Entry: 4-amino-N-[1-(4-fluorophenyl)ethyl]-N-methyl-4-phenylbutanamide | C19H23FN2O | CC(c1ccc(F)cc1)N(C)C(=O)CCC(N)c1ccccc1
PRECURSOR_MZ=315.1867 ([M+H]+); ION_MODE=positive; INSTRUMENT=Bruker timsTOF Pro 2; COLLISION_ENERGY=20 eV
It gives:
strong (>30%): 176.1075 [C11H14NO+] 298.1608 [C19H21FNO+]
medium (5-30%): 123.0610 [C8H8F+] 188.0720
CCS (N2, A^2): 179.6
